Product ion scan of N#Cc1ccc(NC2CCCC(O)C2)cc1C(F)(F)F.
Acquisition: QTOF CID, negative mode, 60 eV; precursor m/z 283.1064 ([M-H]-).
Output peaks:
# Mass,RA,ion
98.003,0.05,C7N-
115.031,0.07,C7H3N2-
118.010,0.05,
125.015,0.06,
138.015,0.05,C7H2F2N-
145.021,0.09,C8H2FN2-
158.022,0.15,C7H3F3N-
164.019,0.05,C8H2F2N2-
165.027,0.04,C8H3F2N2-
183.017,0.02,C8H2F3N2-
184.037,0.03,C9H5F3N-
185.033,1.00,C8H4F3N2-
CCS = 161.6
